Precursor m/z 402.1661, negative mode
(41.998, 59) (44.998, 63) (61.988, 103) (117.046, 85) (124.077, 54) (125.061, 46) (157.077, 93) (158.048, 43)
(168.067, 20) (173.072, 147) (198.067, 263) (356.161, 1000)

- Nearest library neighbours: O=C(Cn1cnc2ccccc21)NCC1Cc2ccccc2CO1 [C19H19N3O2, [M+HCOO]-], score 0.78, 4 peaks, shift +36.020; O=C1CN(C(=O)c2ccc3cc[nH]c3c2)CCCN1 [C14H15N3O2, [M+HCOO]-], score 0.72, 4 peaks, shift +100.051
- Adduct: [M+HCOO]-
- Determine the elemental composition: C19H23N3O4
- Can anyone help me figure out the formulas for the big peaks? 356.161 C19H22N3O4-; 198.067 C11H8N3O-; 173.072 C10H9N2O-; 157.077 C10H9N2-; 125.061 C7H9O2-; 124.077 C7H10NO-; 44.998 CHO2-; 41.998 CNO-
- Which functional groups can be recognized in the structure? carboxylic acid, amide, methoxy, benzene ring, pyrazole
- Compound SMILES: O(C)c1ccccc1-c1nn(C)cc1C(=O)NC1CCC(C(=O)O)CC1
- Which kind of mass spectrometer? Orbitrap ID-X, MSn scans merged into one pseudo-MS2
- Collision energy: merged NCE 15/20/40/60
